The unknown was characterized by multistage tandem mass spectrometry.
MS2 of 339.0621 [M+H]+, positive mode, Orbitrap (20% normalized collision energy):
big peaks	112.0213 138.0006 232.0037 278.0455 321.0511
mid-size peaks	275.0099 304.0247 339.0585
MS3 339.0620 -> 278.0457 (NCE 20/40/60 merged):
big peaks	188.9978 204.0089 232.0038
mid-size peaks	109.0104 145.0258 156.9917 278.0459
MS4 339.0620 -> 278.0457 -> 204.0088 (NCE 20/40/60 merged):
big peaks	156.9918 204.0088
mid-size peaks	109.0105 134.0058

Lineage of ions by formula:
C12H14F3N2O4S+ -(CH3NO2)-> C11H11F3NO2S+ -(C3H6O2)-> C8H5F3NS+
formula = C12H13F3N2O4S
smiles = CCOC(=O)C1C(c2cccs2)NC(=O)NC1(O)C(F)(F)F
